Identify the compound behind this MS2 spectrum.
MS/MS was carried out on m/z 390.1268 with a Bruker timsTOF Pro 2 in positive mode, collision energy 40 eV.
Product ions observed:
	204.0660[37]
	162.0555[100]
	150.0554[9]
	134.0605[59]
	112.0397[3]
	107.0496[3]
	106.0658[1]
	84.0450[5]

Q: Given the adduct [M+H]+, what is the neutral mass? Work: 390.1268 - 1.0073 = 389.1195 Da.
Accurate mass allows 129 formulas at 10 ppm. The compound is C19H17F2N3O4 (+2.1 ppm, 12 rings plus double bonds).
With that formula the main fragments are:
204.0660 C11H10NO3+, loss of C8H8F2N2O
162.0555 C9H8NO2+, loss of C10H10F2N2O2
150.0554 C8H8NO2+, loss of C11H10F2N2O2
134.0605 C8H8NO+, loss of C11H10F2N2O3
112.0397 C5H6NO2+, loss of C14H12F2N2O2
84.0450 C4H6NO+, loss of C15H12F2N2O3
Putative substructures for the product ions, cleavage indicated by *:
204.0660 *C(=O)CCN1C(=O)COc2ccccc21
162.0555 *CN1C(=O)COc2ccccc21
150.0554 *N1C(=O)COc2ccccc21
112.0397 *CCC(=O)NCC(*)=O
It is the C19H17F2N3O4 compound drawn as O=C(CCN1C(=O)COc2ccccc21)NCC(=O)Nc1ccc(F)c(F)c1.
